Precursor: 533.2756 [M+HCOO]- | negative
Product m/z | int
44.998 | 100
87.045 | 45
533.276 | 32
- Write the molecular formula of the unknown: C28H40O7
- Key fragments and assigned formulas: 87.045 C4H7O2-; 44.998 CHO2-
- Which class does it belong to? Lipids and lipid-like molecules > Steroids and steroid derivatives > Pregnane steroids
- Enter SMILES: CCCC(=O)OC1(C(=O)COC(=O)CC)CCC2C3CCC4=CC(=O)CCC4(C)C3C(O)CC21C
- Proper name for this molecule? Hydrocortisone buteprate
- Which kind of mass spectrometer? Orbitrap ID-X
- Collision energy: 15% (normalized)
